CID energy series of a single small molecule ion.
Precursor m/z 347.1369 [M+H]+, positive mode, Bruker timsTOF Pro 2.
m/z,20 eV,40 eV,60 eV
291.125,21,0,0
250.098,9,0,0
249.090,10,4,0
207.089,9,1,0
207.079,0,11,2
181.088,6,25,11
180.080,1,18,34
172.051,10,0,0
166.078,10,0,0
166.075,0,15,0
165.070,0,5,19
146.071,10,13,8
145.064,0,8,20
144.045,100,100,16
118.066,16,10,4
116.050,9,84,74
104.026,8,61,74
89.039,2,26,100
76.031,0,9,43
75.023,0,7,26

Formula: C17H14N8O
Smiles: Cc1cc(NC(=O)c2ccc(-n3ccnn3)cc2)ccc1-n1cnnn1
Name: N-[3-methyl-4-(1H-1,2,3,4-tetrazol-1-yl)phenyl]-4-(1H-1,2,3-triazol-1-yl)benzamide
